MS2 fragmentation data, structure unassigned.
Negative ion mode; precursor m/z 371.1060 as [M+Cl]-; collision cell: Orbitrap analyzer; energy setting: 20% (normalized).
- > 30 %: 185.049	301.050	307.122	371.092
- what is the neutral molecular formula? C14H20N6O2S
- Does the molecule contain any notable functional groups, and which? amide; tertiary amine; morpholine; thiophene
- Output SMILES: c1(C(=O)NCCN2CCOCC2)c(-n2cnnn2)sc(C)c1C
